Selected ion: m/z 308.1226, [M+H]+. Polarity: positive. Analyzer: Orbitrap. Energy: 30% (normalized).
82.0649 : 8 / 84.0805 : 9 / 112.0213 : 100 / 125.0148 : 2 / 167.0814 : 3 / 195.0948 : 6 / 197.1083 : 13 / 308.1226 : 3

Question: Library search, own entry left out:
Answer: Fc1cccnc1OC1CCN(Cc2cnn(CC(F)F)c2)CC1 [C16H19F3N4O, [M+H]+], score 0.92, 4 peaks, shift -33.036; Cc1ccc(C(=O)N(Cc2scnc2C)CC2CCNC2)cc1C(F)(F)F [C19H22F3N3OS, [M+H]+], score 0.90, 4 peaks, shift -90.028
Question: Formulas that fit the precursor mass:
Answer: C15H18FN3OS (-0.4 ppm), C7H20ClF2N7S (-1.4 ppm), C17H22ClNS (-2.7 ppm), C17H19ClFNO (+4.6 ppm); 19 CHNOPSFCl formulas within 5 ppm
Question: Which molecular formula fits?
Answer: C15H18FN3OS
Question: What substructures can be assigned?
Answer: tertiary amine; pyridine; pyrrolidine; thiazole; aryl fluoride
Question: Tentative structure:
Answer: Cc1ncsc1CN1CCC(COc2ccc(F)cn2)C1
Question: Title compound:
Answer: 5-fluoro-2-({1-[(4-methyl-1,3-thiazol-5-yl)methyl]pyrrolidin-3-yl}methoxy)pyridine
